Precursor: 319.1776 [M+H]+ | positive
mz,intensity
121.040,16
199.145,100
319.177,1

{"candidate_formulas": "C8H24ClFN8O2 (+2.7 ppm), C16H22N4O3 (+3.6 ppm), C11H23ClN8O (+6.2 ppm), C9H19FN10O2 (+8.4 ppm); 25 CHNOPSFCl formulas within 10 ppm", "formula": "C16H22N4O3", "precursor_ion": "C16H23N4O3+", "fragments": "199.145 C10H19N2O2+, 121.040 C6H5N2O+", "groups": "amide; urea; pyridine; piperidine; morpholine", "smiles": "O=C(Nc1ccncc1)N1CCCC(C(=O)N2CCOCC2)C1", "instrument": "Bruker timsTOF Pro 2", "collision_energy": "20 eV", "ccs": "178.4"}
